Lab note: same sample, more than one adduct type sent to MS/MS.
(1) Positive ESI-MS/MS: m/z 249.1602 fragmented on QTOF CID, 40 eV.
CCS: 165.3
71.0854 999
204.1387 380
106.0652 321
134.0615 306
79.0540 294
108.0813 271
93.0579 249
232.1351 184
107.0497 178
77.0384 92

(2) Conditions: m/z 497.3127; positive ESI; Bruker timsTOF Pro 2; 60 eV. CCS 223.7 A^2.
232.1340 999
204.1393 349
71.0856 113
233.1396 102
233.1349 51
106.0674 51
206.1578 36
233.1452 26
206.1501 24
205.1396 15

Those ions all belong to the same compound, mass 248.1529 from 249.1602 as [M+H]+, 248.1527 from 497.3127 as [2M+H]+.
Formula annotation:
C14H20N2O2
Which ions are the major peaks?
from the [M+H]+ precursor, 204.1387 C13H18NO+, 134.0615 C8H8NO+, 106.0652 C7H8N+, 79.0540 C6H7+, 71.0854 C5H11+
Suggested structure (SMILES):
CCC(C)(C)C(=O)Nc1ccc(C)c(C(N)=O)c1
